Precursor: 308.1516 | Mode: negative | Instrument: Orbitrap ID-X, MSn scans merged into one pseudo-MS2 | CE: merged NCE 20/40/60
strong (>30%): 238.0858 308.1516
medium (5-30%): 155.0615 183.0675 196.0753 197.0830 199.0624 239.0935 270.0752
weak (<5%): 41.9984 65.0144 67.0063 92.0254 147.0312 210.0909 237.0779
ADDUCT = [M-H]-
FORMULA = C17H19N5O
SMILES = Cc1cccc(-c2nc3nc(CN4CCCC4)cc(=O)n3[nH]2)c1
NAME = 2-(3-METHYLPHENYL)-5-[(PYRROLIDIN-1-YL)METHYL]-4H,7H-[1,2,4]TRIAZOLO[1,5-A]PYRIMIDIN-7-ONE
